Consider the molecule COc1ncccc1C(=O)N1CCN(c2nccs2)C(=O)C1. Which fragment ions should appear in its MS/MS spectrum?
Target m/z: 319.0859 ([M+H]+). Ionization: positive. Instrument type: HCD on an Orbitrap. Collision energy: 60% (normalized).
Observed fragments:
strong (>30%): 96.0440 136.0391 154.0497
medium (5-30%): 78.0335 80.0491 108.0441 127.0322 135.0551 141.0480 179.0817
weak (<5%): 53.0383 124.0390 140.0341 170.0747
